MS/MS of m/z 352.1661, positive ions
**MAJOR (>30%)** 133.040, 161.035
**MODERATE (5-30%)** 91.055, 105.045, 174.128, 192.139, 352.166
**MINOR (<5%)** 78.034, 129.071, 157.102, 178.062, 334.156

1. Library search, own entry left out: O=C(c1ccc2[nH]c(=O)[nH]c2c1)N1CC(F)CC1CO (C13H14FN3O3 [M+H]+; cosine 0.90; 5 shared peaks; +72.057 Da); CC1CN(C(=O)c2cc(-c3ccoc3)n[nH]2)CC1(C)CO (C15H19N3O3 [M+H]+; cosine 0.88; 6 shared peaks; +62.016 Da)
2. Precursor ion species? [M+H]+
3. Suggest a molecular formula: C20H21N3O3
4. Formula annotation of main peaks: 192.139 C12H18NO+; 174.128 C12H16N+; 161.035 C8H5N2O2+; 133.040 C7H5N2O+; 105.045 C6H5N2+
5. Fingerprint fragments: 91.055 = benzyl/tropylium
6. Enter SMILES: O=C(c1ccc2[nH]c(=O)[nH]c2c1)N1CCCC1(CO)Cc1ccccc1
7. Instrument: Bruker timsTOF Pro 2
8. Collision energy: 20/40/60 eV combined
9. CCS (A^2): 185.1
